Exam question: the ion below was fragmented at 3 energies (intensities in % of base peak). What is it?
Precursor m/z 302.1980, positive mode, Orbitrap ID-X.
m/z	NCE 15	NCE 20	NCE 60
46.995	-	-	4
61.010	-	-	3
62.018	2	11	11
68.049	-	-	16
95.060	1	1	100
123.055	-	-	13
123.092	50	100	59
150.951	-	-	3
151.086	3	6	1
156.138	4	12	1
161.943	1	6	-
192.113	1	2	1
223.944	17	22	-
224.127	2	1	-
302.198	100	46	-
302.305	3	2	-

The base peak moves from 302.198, C16H24N5O+, at the lowest energy to 95.060, C5H7N2+, at the highest.
adduct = [M+H]+
fragments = 123.092 C7H11N2+; 123.055 C6H7N2O+; 95.060 C5H7N2+; 68.049 C4H6N+
formula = C16H23N5O
smiles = CCOc1ncnc2c1CN(CCc1cnn(CC)c1)CC2
